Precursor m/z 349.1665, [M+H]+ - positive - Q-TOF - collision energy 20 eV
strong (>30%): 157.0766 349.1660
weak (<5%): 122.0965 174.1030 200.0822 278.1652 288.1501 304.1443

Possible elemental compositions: C20H20N4O2 (+1.7 ppm), C16H29Cl2F3 (-1.8 ppm), C15H20F4N4O (+5.5 ppm), C25H20N2 (-9.8 ppm); 64 CHNOPSFCl formulas within 10 ppm. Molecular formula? C20H20N4O2. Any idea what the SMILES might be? CCc1cccc(NC(=O)C(=O)NCc2cccc(-n3cccn3)c2)c1.
